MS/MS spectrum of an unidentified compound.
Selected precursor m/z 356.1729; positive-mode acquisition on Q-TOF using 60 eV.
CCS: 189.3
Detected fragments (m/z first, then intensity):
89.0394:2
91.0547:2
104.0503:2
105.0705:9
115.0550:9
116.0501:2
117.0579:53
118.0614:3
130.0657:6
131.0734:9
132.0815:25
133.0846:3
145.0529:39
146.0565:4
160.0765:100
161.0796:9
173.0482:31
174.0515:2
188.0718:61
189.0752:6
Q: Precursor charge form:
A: [M+H]+
Q: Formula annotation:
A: C18H21N5O3
Q: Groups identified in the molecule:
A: amide; lactam; benzene ring; piperidine
Q: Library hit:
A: 3,3-dimethyl-5-[2-(5-oxo-2,5-dihydro-1H-1,2,4-triazol-3-yl)piperidine-1-carbonyl]-2,3-dihydro-1H-indol-2-one
Q: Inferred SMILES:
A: CC1(C)C(=O)Nc2ccc(C(=O)N3CCCCC3c3nc(=O)[nH][nH]3)cc21
